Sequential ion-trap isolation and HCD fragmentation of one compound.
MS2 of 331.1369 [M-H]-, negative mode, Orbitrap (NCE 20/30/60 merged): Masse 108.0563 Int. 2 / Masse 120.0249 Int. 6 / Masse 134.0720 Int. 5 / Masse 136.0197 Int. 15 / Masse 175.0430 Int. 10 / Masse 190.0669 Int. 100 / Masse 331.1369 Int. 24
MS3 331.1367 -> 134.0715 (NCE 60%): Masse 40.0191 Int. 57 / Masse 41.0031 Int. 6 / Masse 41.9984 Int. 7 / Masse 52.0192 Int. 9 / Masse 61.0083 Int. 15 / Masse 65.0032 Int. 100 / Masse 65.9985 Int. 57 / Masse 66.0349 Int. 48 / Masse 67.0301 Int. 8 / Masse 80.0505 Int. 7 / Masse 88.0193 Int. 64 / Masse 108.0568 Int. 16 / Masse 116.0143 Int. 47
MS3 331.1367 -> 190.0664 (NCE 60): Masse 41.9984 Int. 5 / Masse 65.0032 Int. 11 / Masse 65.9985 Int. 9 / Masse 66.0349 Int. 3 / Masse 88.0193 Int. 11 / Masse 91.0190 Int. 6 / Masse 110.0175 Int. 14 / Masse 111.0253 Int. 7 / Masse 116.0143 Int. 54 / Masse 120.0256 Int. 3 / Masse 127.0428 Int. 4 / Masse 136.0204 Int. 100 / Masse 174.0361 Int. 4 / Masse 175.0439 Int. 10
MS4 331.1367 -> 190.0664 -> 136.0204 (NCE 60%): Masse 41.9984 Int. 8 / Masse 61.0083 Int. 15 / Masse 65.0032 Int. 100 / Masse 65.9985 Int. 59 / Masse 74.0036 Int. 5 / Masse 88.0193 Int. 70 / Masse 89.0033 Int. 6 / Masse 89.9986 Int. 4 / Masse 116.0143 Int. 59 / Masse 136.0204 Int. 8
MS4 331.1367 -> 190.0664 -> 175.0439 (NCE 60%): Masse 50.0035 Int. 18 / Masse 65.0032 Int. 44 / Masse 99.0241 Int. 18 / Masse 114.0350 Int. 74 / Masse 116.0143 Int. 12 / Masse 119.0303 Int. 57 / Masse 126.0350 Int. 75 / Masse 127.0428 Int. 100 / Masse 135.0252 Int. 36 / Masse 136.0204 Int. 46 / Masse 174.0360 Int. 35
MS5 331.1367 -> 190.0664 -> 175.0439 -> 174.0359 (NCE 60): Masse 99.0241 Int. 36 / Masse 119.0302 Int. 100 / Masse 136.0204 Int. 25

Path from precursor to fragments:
C17H17F2N4O- -(C10H9F2NO)-> C7H8N3-
{"formula": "C17H18F2N4O", "smiles": "Cc1ccc(N2CCCC(C(=O)Nc3ccc(F)cc3F)C2)nn1", "name": "N-(2,4-difluorophenyl)-1-(6-methylpyridazin-3-yl)piperidine-3-carboxamide"}
